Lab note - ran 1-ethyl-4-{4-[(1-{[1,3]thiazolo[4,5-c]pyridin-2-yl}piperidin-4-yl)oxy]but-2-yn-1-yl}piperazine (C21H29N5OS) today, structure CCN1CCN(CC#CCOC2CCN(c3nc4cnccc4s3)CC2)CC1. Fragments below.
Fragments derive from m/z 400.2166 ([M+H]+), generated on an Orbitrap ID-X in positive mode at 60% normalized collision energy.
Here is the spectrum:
m=288.117;h=438
m=234.070;h=1000
m=218.075;h=300
m=164.028;h=900
m=127.123;h=387
m=84.081;h=679
m=72.081;h=756
m=70.065;h=606
